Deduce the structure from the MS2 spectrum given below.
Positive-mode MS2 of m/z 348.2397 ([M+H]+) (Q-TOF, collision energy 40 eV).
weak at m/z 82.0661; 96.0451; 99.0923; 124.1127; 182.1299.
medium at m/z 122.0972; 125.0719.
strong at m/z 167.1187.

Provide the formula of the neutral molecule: C18H29N5O2. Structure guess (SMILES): Cc1cc(CN2CCN(C(=O)NCC3CCN(C4CC4)C3)CC2)on1. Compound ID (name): N-[(1-cyclopropylpyrrolidin-3-yl)methyl]-4-[(3-methyl-1,2-oxazol-5-yl)methyl]piperazine-1-carboxamide.
